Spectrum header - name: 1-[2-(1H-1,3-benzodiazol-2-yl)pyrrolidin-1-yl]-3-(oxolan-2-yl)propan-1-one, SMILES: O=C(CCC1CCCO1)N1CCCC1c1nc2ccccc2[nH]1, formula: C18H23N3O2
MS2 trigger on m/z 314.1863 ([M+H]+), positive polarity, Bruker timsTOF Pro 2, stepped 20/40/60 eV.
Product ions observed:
81.072 4
85.030 9
119.062 40
127.076 16
156.069 13
169.077 2
171.093 37
188.119 27
314.187 100
CCS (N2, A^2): 171.0
